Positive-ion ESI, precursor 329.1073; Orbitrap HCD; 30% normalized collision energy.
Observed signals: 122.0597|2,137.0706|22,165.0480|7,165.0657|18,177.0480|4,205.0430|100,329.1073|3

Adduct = [M+H]+
Formula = C16H16N4O2S
Smiles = Cc1ccc(C=NNC(=O)CSc2nc3ccccc3n2C)o1
Name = 2-[(1-methyl-1H-benzimidazol-2-yl)sulfanyl]-N'-[(5-methyl-2-furyl)methylene]acetohydrazide
